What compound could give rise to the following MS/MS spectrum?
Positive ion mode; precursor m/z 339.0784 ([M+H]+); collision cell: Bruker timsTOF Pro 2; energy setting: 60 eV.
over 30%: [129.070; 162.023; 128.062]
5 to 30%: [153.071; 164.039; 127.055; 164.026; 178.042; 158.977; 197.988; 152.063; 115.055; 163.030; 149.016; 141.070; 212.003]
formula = C15H16Cl2N4O
smiles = CCn1nncc1C(=O)N1CCc2cc(Cl)c(Cl)cc2C1C
